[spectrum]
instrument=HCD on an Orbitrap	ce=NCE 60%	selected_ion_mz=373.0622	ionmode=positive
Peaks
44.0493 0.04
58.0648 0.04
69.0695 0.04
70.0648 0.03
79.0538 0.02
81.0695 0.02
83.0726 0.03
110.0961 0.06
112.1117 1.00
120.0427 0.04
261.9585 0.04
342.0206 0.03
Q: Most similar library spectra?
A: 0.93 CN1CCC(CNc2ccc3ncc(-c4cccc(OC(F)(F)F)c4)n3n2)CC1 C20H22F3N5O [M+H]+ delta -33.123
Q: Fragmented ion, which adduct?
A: [M+H]+
Q: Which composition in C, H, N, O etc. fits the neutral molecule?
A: C12H17IN6
Q: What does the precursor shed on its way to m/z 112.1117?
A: C5H4IN5
Q: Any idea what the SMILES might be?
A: CN1CCC(Cn2nc(I)c3c(N)ncnc32)CC1
